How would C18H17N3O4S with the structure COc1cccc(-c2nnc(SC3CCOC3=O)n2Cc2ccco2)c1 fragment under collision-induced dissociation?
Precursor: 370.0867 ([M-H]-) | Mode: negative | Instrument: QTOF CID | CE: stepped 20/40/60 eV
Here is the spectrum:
102.0377:24 118.0303:91 191.0150:125 205.0283:21 205.0332:36 206.0397:999[C9H8N3OS-] 290.0607:624[C13H12N3O3S-] 370.0865:388[C18H16N3O4S-]
CCS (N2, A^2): 179.4
